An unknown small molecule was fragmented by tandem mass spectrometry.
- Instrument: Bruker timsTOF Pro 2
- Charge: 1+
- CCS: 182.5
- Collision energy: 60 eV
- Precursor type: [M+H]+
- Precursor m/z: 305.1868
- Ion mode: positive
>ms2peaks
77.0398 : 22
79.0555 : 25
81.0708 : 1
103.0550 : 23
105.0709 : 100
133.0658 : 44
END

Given [M+H]+, one obtains M = 305.1868 - 1.0073 = 304.1795 Da.
16 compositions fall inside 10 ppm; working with C17H24N2O3 (+2.7 ppm; RDBE 7).
Fragment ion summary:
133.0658 C9H9O+, loss of C8H16N2O2
105.0709 C8H9+, loss of C9H16N2O3
103.0550 C8H7+, loss of C9H18N2O3
79.0555 C6H7+, loss of C11H18N2O3
77.0398 C6H5+, loss of C11H20N2O3; phenyl
This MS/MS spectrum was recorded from Cc1cc(C)cc(C(=O)NCC(=O)NC2(C)CCOCC2)c1, which has the formula C17H24N2O3.
